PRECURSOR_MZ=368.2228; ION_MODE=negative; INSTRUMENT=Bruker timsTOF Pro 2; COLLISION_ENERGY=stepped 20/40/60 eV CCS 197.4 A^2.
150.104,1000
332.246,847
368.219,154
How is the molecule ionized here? [M+Cl]-. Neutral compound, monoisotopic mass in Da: 333.2529. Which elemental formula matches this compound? C18H31N5O. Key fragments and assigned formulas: 332.246 C18H30N5O-, 150.104 C8H12N3-. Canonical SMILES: C1CCCC(c2ncc[nH]2)N1C(=O)NC1CC(C)(C)NC(C)(C)C1. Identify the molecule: 2-(1H-imidazol-2-yl)-N-(2,2,6,6-tetramethylpiperidin-4-yl)piperidine-1-carboxamide.
